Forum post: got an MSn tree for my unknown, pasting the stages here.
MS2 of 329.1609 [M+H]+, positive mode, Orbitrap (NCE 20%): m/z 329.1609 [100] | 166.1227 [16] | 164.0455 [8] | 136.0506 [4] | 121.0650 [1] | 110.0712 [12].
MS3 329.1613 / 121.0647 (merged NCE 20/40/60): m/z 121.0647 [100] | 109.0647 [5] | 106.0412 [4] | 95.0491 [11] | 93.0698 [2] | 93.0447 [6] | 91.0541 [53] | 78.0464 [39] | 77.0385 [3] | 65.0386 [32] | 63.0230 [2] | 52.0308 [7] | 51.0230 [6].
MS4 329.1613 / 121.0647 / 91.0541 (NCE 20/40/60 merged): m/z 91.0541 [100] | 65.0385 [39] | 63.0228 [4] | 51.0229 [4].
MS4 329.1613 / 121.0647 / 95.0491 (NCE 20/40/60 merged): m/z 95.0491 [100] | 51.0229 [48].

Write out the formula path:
C17H21N4O3+, minus C9H12N4O2 gives C8H9O+, minus CH2O gives C7H7+
C17H21N4O3+, minus C9H12N4O2 gives C8H9O+, minus C2H2 gives C6H7O+
Formula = C17H20N4O3
Smiles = COc1cccc(CCCN2C(=O)NC(Cc3cnc[nH]3)C2=O)c1
